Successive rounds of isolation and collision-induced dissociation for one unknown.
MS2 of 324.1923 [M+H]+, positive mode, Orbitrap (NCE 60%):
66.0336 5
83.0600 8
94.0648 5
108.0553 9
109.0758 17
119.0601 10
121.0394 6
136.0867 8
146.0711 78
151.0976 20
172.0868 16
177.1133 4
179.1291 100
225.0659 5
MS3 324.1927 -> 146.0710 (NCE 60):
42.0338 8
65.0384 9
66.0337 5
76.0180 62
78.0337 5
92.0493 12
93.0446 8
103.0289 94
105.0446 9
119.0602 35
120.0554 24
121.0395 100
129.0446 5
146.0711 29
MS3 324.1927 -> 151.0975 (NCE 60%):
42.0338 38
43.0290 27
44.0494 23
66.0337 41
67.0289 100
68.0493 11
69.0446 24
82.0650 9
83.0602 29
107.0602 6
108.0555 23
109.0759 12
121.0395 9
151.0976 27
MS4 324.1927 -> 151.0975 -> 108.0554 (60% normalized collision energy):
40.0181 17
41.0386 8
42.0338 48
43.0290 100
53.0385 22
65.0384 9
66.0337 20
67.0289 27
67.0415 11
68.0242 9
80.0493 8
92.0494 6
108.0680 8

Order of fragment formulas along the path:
C17H22N7+ -(C9H14N4)-> C8H8N3+
C17H22N7+ -(C10H11N3)-> C7H11N4+ -(C2H5N)-> C5H6N3+
formula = C17H21N7
smiles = CCNc1cc(C)nc(N2CCN(c3cc(C#N)ccn3)CC2)n1
